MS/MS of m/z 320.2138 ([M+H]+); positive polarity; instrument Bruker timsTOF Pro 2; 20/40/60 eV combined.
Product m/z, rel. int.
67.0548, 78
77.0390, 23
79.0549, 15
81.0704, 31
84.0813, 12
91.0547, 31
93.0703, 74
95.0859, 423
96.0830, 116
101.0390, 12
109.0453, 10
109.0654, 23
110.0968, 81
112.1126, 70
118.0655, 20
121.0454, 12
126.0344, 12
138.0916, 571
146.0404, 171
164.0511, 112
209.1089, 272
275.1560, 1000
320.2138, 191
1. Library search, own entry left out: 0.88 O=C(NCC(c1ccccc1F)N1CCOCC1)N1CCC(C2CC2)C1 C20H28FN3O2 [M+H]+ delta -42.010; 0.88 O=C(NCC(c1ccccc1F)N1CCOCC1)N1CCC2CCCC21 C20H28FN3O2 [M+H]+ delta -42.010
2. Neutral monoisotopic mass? 319.2060
3. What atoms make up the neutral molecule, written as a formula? C18H26FN3O
4. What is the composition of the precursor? C18H27FN3O+
5. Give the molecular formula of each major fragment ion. 275.1560 C16H20FN2O+; 209.1089 C11H14FN2O+; 164.0511 C9H7FNO+; 146.0404 C9H5FN+; 138.0916 C8H12NO+; 110.0968 C7H12N+; 95.0859 C7H11+; 67.0548 C5H7+
6. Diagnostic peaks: 91.0547 = benzyl/tropylium
7. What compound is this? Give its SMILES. CN(C)C(CNC(=O)N1CCCC12CCC2)c1ccc(F)cc1
8. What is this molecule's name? N-[2-(dimethylamino)-2-(4-fluorophenyl)ethyl]-5-azaspiro[3.4]octane-5-carboxamide
